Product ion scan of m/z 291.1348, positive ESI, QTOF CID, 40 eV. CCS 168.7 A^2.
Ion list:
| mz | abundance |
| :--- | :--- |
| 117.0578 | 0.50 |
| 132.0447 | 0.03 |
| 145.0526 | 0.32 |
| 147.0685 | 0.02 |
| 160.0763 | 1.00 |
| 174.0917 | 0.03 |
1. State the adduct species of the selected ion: [M+H]+
2. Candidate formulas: C7H20ClFN6O3 (+2.0 ppm), C15H18N2O4 (+3.0 ppm), C8H15FN8O3 (+8.3 ppm); 29 CHNOPSFCl formulas within 10 ppm
3. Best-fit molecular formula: C15H18N2O4
4. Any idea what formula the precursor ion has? C15H19N2O4+
5. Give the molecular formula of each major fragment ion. 160.0763 C10H10NO+; 145.0526 C9H7NO+; 117.0578 C8H7N+
6. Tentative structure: CC(CC(=O)O)NC(=O)Cn1ccc2cc(OC)ccc21
